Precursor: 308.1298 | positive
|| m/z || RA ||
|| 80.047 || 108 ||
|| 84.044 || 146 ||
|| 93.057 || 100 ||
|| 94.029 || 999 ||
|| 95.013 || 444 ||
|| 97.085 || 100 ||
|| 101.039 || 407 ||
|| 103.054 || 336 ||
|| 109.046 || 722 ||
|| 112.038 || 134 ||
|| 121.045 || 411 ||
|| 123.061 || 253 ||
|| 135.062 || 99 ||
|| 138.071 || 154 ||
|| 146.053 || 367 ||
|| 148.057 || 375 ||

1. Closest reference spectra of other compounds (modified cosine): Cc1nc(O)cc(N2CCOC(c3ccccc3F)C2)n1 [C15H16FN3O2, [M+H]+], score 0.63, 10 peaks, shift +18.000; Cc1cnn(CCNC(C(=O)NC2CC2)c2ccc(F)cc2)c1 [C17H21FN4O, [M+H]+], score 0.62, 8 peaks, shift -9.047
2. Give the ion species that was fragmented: [M+H]+
3. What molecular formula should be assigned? C16H18FNO4
4. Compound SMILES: CC1CN(C(=O)C2CC2C(=O)O)CC(c2ccc(F)cc2)O1
5. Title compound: 2-[2-(4-fluorophenyl)-6-methylmorpholine-4-carbonyl]cyclopropane-1-carboxylic acid
6. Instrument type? Bruker timsTOF Pro 2
7. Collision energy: 60 eV
8. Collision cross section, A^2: 175.0
